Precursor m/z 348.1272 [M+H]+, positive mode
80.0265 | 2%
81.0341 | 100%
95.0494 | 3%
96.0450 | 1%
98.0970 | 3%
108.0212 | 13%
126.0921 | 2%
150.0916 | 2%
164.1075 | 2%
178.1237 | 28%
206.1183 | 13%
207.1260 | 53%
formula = C18H21NO4S
groups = amide, sulfone, benzene ring, furan
smiles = O=C(c1ccc(CS(=O)(=O)c2ccccc2)o1)N1CCCCCC1
name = 1-{5-[(benzenesulfonyl)methyl]furan-2-carbonyl}azepane
instrument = Bruker timsTOF Pro 2
collision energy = 40 eV
ccs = 182.3
